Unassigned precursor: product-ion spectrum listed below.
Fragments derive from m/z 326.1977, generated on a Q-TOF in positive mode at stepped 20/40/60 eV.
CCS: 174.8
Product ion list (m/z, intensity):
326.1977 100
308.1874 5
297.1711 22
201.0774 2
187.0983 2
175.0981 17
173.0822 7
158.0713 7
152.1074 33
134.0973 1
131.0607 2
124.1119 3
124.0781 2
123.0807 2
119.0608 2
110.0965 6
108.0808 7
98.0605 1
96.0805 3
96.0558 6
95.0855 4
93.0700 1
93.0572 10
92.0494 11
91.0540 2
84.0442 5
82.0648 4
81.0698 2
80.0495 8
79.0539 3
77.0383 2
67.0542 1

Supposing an [M+H]+ ion, M works out to 326.1977 - 1.0073 = 325.1904 Da.
The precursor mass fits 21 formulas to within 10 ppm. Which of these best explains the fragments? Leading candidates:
C18H23N5O +0.5 ppm, 96%
C15H24FN5O2 -3.0 ppm, 72%
C15H27N5OS -9.9 ppm, 72%
Formula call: C18H23N5O | +0.5 ppm | RDBE 10
How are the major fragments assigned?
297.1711 C17H21N4O+, loss of CH3N
175.0981 C9H11N4+, loss of C9H13NO
152.1074 C9H14NO+, loss of C9H10N4
93.0572 C6H7N+, loss of C12H17N4O
92.0494 C6H6N+, loss of C12H18N4O
Fragment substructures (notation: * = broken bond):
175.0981 *Nc1cnn(Cc2ccncc2)c1
152.1074 *C(=O)C1CC1C1CCNCC1
93.0572 *Cc1ccncc1
92.0494 *Cc1ccncc1
These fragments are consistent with (1R,2S)-2-(piperidin-4-yl)-N-{1-[(pyridin-4-yl)methyl]-1H-pyrazol-4-yl}cyclopropane-1-carboxamide, C18H23N5O (O=C(Nc1cnn(Cc2ccncc2)c1)C1CC1C1CCNCC1).
